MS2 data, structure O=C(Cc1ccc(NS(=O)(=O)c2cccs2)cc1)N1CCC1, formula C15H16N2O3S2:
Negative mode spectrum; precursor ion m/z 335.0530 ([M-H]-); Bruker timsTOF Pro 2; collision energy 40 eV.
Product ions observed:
	82.9969 = 25
	146.9580 = 100
	251.0085 = 77
	307.0222 = 24
	335.0549 = 33
Collision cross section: 176.9
